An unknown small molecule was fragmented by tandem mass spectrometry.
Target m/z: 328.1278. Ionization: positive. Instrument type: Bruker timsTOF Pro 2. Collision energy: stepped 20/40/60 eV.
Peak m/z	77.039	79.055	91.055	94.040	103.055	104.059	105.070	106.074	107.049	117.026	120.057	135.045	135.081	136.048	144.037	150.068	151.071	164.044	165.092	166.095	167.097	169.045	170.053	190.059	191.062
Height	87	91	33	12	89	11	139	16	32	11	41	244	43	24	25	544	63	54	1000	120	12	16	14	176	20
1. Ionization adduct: [M+H]+
2. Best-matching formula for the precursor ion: C15H17F3N3O2+
3. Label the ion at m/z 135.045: C8H7O2+
4. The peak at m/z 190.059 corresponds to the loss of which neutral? C8H10O2
5. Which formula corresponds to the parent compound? C15H16F3N3O2
6. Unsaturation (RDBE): 8
7. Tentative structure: COc1ccc(OC)c(C(C)Nc2nccc(C(F)(F)F)n2)c1
